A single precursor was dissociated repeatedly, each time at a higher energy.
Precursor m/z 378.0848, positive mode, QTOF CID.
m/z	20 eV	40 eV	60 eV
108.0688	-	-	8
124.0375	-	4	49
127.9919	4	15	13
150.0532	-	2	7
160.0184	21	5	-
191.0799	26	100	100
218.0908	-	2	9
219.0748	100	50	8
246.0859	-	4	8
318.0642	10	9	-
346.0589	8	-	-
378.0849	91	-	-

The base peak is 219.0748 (C9H10F3N2O+) when the collision energy is low and 191.0799 (C8H10F3N2+) when it is high.
- Which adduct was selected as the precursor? [M+H]+
- Annotated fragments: 318.0642 C11H11F3N5OS+, 219.0748 C9H10F3N2O+, 191.0799 C8H10F3N2+
- Formula: C13H14F3N5O3S
- Putative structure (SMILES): O=C(OC)c1nsc(NC(=O)Cc2c(C)nn(CC(F)(F)F)c2C)n1
